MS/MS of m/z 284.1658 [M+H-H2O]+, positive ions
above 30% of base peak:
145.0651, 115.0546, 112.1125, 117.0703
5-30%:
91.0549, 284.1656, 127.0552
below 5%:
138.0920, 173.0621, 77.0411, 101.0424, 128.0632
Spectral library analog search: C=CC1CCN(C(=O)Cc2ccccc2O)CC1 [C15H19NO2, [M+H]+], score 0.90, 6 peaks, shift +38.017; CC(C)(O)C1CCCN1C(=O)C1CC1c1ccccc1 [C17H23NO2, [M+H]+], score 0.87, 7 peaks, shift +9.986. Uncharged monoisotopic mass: 301.1678. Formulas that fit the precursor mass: C12H25F2NO5 (-3.3 ppm), C16H20FN5 (-3.9 ppm), C18H23NO3 (+4.3 ppm), C12H24N5O2P (+7.7 ppm), C13H23F4NO2 (+8.6 ppm); 17 CHNOPSFCl formulas within 10 ppm. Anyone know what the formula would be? C18H23NO3. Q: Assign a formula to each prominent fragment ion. 145.0651 C10H9O+; 117.0703 C9H9+; 115.0546 C9H7+; 112.1125 C7H14N+; 91.0549 C7H7+. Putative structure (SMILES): CC(C(=O)N(CC(C)(C)O)C1CC1)c1cc2ccccc2o1. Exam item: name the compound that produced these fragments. 2-(1-benzofuran-2-yl)-N-cyclopropyl-N-(2-hydroxy-2-methylpropyl)propanamide. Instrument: Bruker timsTOF Pro 2. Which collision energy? 20/40/60 eV combined.
